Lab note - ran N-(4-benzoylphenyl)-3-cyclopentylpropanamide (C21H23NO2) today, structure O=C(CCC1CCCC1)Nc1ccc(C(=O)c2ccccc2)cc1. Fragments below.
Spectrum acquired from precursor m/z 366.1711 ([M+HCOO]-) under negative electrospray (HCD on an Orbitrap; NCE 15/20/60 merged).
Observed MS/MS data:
strong (>30%): 196.0758 320.1654 [C21H22NO2-]
medium (5-30%): 44.9976
